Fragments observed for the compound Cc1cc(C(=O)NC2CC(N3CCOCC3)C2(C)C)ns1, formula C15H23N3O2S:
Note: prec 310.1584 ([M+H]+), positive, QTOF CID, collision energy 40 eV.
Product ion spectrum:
Mz = [205.080, 168.139, 143.028, 126.001, 98.006, 81.070, 79.055];
i = [10, 7, 8, 100, 16, 26, 10];
assignment = ["C11H13N2S+", "C10H18NO+", "C5H7N2OS+", "C5H4NOS+", "C4H4NS+", "C6H9+", "C6H7+"]
